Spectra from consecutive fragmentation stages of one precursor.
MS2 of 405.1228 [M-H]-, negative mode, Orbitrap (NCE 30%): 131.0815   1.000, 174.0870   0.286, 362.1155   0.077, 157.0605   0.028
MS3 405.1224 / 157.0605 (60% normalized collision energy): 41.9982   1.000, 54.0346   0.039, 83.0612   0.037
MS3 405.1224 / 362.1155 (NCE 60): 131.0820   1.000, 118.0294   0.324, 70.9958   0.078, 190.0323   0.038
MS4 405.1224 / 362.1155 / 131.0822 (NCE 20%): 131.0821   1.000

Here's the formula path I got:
C18H21N4O5S-, minus CHNO gives C17H20N3O4S-, minus C12H9NO2S gives C5H11N2O2-
From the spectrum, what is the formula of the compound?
C18H22N4O5S
2D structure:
COc1ccccc1-c1nc(CC(=O)NC(CCCNC(N)=O)C(=O)O)cs1
